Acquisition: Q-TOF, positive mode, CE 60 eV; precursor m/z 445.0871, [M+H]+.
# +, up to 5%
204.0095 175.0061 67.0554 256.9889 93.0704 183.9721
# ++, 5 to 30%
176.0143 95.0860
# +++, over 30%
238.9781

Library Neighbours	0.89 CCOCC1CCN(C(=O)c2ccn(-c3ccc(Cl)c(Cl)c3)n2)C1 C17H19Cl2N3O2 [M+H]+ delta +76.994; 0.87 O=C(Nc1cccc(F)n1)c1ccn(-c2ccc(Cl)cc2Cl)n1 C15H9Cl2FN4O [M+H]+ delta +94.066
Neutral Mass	444.0790
Formula	C18H22Cl2N4O3S
Fragments	238.9781 C10H5Cl2N2O+, 95.0860 C7H11+
Groups	amide; sulfonamide; benzene ring; pyrazole; aryl chloride
Smiles	CS(=O)(=O)NC1(CNC(=O)c2ccn(-c3ccc(Cl)c(Cl)c3)n2)CCCCC1
